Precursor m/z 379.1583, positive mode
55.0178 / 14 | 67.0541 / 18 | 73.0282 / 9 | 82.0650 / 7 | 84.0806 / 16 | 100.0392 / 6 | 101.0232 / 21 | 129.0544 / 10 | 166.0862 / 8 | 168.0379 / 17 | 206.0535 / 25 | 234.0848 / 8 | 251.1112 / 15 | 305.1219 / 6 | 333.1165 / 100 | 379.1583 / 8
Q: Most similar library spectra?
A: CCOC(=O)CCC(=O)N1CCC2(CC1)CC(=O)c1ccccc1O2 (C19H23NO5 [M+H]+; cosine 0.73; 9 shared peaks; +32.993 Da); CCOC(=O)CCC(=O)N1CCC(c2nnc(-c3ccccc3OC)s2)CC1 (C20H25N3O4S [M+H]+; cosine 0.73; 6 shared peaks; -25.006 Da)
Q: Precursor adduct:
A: [M+H]+
Q: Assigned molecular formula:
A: C15H21F3N4O4
Q: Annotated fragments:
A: 333.1165 C13H16F3N4O3+, 206.0535 C7H7F3N3O+, 168.0379 C4H5F3N3O+, 101.0232 C4H5O3+, 67.0541 C5H7+
Q: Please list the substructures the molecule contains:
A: ester; amide; piperidine; trifluoromethyl
Q: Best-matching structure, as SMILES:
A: C(C)OC(=O)CCC(=O)N1CCC(n2nc(C(F)(F)F)n(C)c2=O)CC1
Q: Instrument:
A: Orbitrap ID-X, MSn scans merged into one pseudo-MS2
Q: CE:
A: merged NCE 20/30/40/60
